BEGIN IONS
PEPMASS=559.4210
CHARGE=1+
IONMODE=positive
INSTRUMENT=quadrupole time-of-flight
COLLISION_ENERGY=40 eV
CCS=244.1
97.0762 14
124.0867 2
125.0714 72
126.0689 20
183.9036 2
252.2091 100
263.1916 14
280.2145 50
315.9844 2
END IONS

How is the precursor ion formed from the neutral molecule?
[2M+H]+
What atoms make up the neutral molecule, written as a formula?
C14H25N5O
Note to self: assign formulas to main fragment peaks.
280.2145 C14H26N5O+
Identity:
1-(3-aminopropyl)-N-(2-cyclohexylethyl)-1H-1,2,3-triazole-4-carboxamide
Q: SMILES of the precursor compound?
NCCCn1cc(C(=O)NCCC2CCCCC2)nn1
